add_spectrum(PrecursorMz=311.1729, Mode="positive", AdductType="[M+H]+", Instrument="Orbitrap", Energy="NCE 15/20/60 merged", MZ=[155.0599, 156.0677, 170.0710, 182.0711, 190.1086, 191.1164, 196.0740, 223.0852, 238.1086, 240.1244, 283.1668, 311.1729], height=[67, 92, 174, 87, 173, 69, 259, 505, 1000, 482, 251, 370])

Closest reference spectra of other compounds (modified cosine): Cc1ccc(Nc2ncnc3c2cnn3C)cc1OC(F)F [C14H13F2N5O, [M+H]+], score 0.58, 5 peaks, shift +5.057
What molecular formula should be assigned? C15H18N8
SMILES: CNc1ncc(-c2nnnn2-c2ccccc2)c(CN(C)C)n1
